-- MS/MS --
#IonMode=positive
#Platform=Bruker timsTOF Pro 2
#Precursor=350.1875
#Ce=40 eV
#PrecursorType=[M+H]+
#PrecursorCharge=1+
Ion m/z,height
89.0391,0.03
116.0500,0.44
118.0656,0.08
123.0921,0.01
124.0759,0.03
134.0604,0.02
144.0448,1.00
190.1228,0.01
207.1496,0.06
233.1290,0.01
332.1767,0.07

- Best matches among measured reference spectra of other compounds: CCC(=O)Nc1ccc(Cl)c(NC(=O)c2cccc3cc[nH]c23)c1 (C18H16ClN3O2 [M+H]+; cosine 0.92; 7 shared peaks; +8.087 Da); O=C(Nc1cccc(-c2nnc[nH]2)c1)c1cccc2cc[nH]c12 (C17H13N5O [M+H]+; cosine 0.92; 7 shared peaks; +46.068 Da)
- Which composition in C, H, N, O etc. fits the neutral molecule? C21H23N3O2
- Groups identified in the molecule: amide; benzene ring; indole
- Output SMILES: Cc1ccc(NC(=O)c2cccc3cc[nH]c23)cc1NC(=O)C(C)(C)C
- Common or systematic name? N-[3-(2,2-dimethylpropanamido)-4-methylphenyl]-1H-indole-7-carboxamide
